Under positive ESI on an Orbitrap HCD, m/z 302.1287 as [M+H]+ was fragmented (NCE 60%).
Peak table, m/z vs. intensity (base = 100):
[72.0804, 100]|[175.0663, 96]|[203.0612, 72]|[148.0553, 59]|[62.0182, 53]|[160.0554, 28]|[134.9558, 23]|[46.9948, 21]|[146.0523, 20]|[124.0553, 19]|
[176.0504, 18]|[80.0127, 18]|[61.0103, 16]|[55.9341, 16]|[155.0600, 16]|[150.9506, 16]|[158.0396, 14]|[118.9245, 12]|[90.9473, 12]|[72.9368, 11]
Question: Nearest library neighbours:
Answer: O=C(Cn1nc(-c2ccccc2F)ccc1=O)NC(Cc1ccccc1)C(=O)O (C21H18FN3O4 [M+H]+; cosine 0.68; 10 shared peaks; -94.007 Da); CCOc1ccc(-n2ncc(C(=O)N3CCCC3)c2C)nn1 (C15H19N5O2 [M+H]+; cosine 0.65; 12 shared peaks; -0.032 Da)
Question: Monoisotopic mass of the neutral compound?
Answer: 301.1227
Question: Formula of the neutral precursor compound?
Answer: C16H16FN3O2
Question: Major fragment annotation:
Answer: 203.0612 C11H8FN2O+, 175.0663 C10H8FN2+, 72.0804 C4H10N+
Question: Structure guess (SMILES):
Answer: C1CCCN1C(=O)Cn1nc(-c2ccccc2F)ccc1=O
